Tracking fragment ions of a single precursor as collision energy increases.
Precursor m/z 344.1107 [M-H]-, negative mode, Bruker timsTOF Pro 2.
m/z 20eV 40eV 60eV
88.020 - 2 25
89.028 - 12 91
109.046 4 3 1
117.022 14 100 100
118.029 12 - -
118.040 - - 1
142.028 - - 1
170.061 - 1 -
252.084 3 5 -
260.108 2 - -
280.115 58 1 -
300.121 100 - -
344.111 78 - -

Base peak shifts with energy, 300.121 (C18H16F2NO-) first, then 117.022 (C7H3NO-) at the top of the ramp.
1. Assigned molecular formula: C19H17F2NO3
2. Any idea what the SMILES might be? O=C(O)c1ccc(C(=O)NC2(Cc3cccc(F)c3)CCC2)c(F)c1
